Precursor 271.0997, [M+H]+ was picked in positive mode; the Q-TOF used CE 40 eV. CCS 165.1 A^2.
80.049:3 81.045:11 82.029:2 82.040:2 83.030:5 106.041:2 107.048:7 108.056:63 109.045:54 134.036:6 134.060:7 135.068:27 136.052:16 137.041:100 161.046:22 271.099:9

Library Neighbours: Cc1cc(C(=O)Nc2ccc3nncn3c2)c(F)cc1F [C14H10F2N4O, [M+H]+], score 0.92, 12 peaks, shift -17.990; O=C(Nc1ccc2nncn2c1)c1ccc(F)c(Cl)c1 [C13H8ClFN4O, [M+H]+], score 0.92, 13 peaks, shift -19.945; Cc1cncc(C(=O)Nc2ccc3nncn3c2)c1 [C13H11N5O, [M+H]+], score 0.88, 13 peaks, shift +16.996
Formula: C14H11FN4O
Fragments: 161.046 C7H5N4O+; 137.041 C8H6FO+; 134.060 C8H8NO+; 109.045 C7H6F+
Smiles: Cc1cc(F)ccc1C(=O)Nc1ccc2nncn2c1
